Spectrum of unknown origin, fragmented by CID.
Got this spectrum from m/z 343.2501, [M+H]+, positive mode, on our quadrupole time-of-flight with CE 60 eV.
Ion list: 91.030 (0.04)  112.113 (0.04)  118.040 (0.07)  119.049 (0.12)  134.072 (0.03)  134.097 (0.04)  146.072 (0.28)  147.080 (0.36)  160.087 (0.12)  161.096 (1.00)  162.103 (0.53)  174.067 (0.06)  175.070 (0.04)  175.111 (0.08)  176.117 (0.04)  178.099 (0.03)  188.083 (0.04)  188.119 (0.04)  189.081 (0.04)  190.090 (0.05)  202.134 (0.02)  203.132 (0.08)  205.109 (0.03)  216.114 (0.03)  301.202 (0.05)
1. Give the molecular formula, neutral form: C20H30N4O
2. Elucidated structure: CC(C)c1cc(C(=O)N2CCCC2C(C)C)c2cnn(C(C)C)c2n1
